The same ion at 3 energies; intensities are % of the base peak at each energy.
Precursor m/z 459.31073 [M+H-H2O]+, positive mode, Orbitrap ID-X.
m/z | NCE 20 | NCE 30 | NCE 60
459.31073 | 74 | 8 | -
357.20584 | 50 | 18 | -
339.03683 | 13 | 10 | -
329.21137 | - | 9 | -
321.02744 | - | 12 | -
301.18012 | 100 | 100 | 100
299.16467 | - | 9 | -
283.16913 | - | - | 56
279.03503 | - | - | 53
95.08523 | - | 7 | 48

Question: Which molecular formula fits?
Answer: C28H44O6
Question: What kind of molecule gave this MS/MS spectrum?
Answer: Bile acids, alcohols and derivatives
Question: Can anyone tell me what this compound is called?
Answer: Ergosta-7,24(28)-dien-6-one, 2,3,14,20,22-pentahydroxy-, (2beta,3beta,5beta,22R)-
Question: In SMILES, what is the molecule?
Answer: C=C(CC(O)C(C)(O)C1CCC2(O)C3=CC(=O)C4CC(O)C(O)CC4(C)C3CCC12C)C(C)C
